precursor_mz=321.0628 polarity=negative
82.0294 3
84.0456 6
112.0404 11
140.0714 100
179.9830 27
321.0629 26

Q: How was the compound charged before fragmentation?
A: [M-H]-
Q: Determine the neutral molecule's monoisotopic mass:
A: 322.0696
Q: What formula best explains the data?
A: C13H14ClF3N2O2
Q: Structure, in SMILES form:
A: O=C(NC(CO)C1CCC1)c1ncc(C(F)(F)F)cc1Cl
Q: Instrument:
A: Bruker timsTOF Pro 2
Q: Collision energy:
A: 20/40/60 eV combined
Q: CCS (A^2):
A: 168.5
